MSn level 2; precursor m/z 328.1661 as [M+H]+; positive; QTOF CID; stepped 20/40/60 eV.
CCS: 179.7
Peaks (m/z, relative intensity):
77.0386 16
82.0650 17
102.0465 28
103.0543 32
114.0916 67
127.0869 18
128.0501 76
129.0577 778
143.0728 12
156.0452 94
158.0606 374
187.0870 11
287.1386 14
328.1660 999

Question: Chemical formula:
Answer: C18H21N3O3
Question: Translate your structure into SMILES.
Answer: CNC(=O)C1(COC)CCCN1C(=O)c1cccc2cnccc12
